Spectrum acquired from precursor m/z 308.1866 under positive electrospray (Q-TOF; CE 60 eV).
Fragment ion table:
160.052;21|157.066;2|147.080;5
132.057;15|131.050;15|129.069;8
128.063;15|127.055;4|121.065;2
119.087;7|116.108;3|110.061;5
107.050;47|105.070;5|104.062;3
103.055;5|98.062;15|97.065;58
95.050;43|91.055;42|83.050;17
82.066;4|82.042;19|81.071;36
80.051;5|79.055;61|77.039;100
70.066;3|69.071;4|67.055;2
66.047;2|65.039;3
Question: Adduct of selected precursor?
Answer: [M+H]+
Question: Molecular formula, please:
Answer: C17H25NO4
Question: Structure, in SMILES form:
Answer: CC(C)(O)C(Oc1ccccc1)C(=O)NCC1CCCOC1
